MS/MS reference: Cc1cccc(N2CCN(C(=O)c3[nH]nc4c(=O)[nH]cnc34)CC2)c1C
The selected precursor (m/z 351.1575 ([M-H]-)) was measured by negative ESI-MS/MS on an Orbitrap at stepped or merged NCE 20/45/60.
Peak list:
{351.157, 1.00} "C18H19N6O2-",{135.031, 0.27} "C5H3N4O-",{65.998, 0.20},{91.030, 0.16} "C5H3N2-",{133.004, 0.15},{161.010, 0.14} "C6HN4O2-",{134.023, 0.08} "C5H2N4O-"
